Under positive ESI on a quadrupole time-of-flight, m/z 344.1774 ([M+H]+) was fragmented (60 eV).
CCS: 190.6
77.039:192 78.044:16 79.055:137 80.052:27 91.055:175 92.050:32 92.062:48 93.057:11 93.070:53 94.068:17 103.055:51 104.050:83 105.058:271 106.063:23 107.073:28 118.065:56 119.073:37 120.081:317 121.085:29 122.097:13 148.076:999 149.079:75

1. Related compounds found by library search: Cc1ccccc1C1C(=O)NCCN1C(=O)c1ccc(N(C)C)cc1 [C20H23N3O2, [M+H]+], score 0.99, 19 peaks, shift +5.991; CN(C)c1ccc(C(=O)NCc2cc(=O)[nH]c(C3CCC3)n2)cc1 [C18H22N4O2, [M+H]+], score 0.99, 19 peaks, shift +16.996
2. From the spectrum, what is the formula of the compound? C19H22FN3O2
3. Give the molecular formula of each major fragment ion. 148.076 C9H10NO+; 120.081 C8H10N+; 105.058 C7H7N+
4. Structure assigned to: 4-(dimethylamino)-N-[3-fluoro-5-(morpholin-4-yl)phenyl]benzamide
5. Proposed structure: C1CN(c2cc(F)cc(NC(=O)c3ccc(N(C)C)cc3)c2)CCO1
